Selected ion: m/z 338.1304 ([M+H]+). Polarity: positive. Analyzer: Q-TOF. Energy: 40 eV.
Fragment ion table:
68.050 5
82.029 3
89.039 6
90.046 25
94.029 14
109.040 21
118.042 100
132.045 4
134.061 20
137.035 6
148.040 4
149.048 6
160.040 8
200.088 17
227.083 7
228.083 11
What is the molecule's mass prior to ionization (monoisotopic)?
337.1227
Calculated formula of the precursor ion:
C19H17FN3O2+
Which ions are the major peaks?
200.088 C13H11FN+; 109.040 C5H5N2O+; 94.029 C5H4NO+
m/z 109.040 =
C5H5N2O+
Which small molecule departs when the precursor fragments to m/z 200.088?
C6H6N2O2
Neutral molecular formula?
C19H16FN3O2
Equivalents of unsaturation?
13
functional_groups:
amide, benzene ring, aryl fluoride
Give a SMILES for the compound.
c1cc(C(=O)Nc2ccc(F)cc2)ccc1CNC(=O)c1ccc[nH]1
